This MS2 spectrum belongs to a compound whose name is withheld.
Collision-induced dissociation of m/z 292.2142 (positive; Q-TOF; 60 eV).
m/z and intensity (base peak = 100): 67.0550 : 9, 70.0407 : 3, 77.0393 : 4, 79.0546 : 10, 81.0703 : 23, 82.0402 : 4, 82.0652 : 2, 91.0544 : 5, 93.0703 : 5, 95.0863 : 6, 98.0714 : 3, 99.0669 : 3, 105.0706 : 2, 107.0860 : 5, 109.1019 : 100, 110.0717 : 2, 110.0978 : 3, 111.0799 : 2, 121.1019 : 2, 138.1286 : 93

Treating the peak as [M+H]+ leaves a neutral of 292.2142 - 1.0073 = 291.2069 Da.
The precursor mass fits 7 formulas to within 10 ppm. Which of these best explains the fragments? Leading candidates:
C12H26FN5O2 -0.4 ppm, 86%
C13H30N3O2P -2.2 ppm, 83%
C15H25N5O +3.5 ppm, 95%
C12H29N5OS -8.1 ppm, 84%
Formula C15H25N5O matches the most product ion signal (+3.5 ppm, 6 rings plus double bonds).
Taking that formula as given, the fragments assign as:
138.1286 C9H16N+, loss of C6H10N4O
109.1019 C8H13+, loss of C7H13N5O
107.0860 C8H11+, loss of C7H15N5O
95.0863 C7H11+, loss of C8H15N5O
93.0703 C7H9+, loss of C8H17N5O
91.0544 C7H7+, loss of C8H19N5O
81.0703 C6H9+, loss of C9H17N5O
79.0546 C6H7+, loss of C9H19N5O
67.0550 C5H7+, loss of C10H19N5O
Each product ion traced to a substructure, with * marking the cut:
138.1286 *C1NCCC2CCCCC21
109.1019 *CCC1CCCCC1*
107.0860 *CCC1CCCCC1*
95.0863 *CC1CCCCC1*
Final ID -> CCn1nncc1CNC(=O)C1NCCC2CCCCC21 | C15H25N5O
